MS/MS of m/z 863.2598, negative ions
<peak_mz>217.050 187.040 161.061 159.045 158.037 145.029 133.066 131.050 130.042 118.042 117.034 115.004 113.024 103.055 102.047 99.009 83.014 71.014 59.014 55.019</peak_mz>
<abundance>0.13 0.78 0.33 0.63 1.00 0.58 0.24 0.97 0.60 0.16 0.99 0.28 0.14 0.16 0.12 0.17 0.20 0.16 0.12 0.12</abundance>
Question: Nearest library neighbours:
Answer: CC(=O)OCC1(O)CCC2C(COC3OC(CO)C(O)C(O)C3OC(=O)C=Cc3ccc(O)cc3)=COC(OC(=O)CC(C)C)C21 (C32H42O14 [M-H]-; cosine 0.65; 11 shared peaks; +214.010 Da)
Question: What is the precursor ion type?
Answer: [M-H]-
Question: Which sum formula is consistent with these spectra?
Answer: C40H48O21
Question: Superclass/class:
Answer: Pentacarboxylic acids and derivatives
Question: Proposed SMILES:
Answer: CC(C)CC1(C(=O)OCc2ccc(OC3OC(CO)C(O)C(O)C3O)cc2)CC(=O)OC(C(=O)O)CC(=O)OCC2OC(O1)C(OC(=O)C=Cc1ccc(O)cc1)C(O)C2O
Question: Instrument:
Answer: Orbitrap ID-X, MSn scans merged into one pseudo-MS2
Question: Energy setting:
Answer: merged NCE 20/30/40/60
